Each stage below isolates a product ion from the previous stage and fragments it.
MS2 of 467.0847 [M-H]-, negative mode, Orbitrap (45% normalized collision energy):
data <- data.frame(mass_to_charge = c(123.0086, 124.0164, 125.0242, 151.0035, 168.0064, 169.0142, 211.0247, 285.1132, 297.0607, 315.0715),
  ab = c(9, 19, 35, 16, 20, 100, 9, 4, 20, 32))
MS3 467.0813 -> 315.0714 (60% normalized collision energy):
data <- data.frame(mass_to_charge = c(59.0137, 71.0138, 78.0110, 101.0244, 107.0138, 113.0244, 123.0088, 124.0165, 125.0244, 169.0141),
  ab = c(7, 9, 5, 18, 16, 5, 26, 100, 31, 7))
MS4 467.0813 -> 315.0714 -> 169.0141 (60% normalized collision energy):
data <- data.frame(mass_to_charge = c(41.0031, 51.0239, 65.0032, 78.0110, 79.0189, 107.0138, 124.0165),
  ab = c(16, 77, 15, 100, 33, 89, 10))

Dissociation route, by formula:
C20H19O13- -(C7H4O4)-> C13H15O9- -(C6H10O4)-> C7H5O5-
Identify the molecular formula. C20H20O13. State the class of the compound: Benzoic acids and derivatives. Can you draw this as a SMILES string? O=C(OCC1OCC(OC(=O)c2cc(O)c(O)c(O)c2)C(O)C1O)c1cc(O)c(O)c(O)c1. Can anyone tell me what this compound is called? Ginnalin a. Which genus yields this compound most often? Acer.
